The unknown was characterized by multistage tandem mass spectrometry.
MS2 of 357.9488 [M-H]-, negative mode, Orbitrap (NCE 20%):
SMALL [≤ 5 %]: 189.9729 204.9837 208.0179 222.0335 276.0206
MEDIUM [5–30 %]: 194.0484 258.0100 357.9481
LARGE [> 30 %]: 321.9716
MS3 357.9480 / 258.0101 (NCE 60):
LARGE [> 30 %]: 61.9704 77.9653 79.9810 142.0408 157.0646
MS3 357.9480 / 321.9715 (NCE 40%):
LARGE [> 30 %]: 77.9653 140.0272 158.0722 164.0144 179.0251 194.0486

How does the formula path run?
C9H10Cl2N3O4S2-, minus ClHO2S gives C9H9ClN3O2S-
C9H10Cl2N3O4S2-, minus ClH gives C9H9ClN3O4S2-
{"formula": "C9H11Cl2N3O4S2", "name": "methyclothiazide", "smiles": "CN1C(CCl)Nc2cc(Cl)c(S(N)(=O)=O)cc2S1(=O)=O"}
